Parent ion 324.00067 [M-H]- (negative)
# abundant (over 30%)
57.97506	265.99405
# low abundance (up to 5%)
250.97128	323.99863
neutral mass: 325.0079
candidate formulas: C13H11NO5S2 (+0.3 ppm), C8H3F4N5O5 (+2.8 ppm), C13H6ClF6N (-4.2 ppm), C8H12ClF3NO5P (-4.4 ppm), C21H5ClFN (-4.6 ppm); 44 CHNOPSFCl formulas within 5 ppm
formula: C13H11NO5S2
rdbe: 9
name: IMR-1A
smiles: COc1cc(C=C2SC(=S)NC2=O)ccc1OCC(=O)O
instrument: Orbitrap ID-X
collision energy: 20% (normalized)
